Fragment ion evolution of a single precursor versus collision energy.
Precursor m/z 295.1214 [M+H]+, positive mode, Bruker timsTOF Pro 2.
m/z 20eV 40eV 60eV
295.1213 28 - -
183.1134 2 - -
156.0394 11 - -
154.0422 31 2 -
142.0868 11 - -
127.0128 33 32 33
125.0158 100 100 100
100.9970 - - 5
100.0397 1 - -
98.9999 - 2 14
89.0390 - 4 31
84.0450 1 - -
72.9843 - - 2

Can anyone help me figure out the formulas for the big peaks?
154.0422 C8H9ClN+, 142.0868 C7H12NO2+, 125.0158 C7H6Cl+, 89.0390 C7H5+
State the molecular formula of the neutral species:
C15H19ClN2O2
Translate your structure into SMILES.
CC(C)NC(=O)C1CC(=O)N(Cc2ccccc2Cl)C1
